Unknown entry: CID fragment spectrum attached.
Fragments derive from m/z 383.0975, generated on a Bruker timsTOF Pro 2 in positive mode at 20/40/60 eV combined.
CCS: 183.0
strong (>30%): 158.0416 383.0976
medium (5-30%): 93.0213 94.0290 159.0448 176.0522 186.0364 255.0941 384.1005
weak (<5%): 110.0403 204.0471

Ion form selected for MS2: [M+H]+
Empirical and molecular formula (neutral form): C18H17ClF2N2O3
Structural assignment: O=C(c1cccc(OCC(F)F)n1)N1CCC(Oc2ccccc2Cl)C1
Identify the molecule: 2-[3-(2-chlorophenoxy)pyrrolidine-1-carbonyl]-6-(2,2-difluoroethoxy)pyridine
